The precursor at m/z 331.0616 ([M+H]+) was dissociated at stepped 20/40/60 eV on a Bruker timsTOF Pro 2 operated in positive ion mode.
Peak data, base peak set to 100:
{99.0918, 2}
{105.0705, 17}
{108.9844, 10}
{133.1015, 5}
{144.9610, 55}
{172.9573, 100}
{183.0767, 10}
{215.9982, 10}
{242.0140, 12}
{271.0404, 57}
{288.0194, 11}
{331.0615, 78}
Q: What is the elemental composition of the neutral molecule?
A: C14H16Cl2N2O3
Q: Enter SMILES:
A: O=C(O)CCN1CCN(C(=O)c2cc(Cl)cc(Cl)c2)CC1
